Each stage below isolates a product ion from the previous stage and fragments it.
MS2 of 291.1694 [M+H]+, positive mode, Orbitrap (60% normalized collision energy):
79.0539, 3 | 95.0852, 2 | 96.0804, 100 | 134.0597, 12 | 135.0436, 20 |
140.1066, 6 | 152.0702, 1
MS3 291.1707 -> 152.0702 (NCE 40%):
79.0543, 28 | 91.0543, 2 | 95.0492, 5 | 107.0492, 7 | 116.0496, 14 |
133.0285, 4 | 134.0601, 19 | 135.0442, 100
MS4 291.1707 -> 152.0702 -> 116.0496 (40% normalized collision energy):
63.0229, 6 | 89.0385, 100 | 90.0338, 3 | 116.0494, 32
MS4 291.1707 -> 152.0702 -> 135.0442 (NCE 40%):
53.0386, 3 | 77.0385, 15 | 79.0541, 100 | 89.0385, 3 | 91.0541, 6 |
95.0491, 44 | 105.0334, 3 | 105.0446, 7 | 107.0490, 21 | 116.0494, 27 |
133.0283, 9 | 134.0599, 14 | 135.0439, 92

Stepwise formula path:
C16H23N2O3+ -(C8H13NO)-> C8H10NO2+ -(H4O2)-> C8H6N+
C16H23N2O3+ -(C8H13NO)-> C8H10NO2+ -(H3N)-> C8H7O2+
Empirical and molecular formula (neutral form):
C16H22N2O3
Predicted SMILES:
c1(CNC(=O)CCC2CCCNC2)ccccc1C(=O)O
